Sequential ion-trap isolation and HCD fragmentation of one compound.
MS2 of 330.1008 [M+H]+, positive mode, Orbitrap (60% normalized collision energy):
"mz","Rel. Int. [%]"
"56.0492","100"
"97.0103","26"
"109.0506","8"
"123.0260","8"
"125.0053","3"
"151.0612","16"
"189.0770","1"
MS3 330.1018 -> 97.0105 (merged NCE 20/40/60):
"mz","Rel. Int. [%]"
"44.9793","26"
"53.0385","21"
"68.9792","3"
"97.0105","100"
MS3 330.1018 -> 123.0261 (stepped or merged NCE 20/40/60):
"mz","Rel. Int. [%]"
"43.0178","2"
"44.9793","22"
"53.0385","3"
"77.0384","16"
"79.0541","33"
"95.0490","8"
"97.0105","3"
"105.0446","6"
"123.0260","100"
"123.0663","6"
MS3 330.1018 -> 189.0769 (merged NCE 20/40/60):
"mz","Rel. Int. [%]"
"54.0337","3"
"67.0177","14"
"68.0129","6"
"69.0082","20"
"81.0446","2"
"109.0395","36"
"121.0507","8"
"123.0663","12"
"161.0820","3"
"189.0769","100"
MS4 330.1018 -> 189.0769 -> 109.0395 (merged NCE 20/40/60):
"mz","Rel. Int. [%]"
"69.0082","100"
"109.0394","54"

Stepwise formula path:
C15H16N5O2S+ -(C10H11N5O2)-> C5H5S+
C15H16N5O2S+ -(C6H7NOS)-> C9H9N4O+
Anyone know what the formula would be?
C15H15N5O2S
Can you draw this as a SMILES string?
Cc1cc(OC2CN(C(=O)Cc3ccsc3)C2)n2ncnc2n1
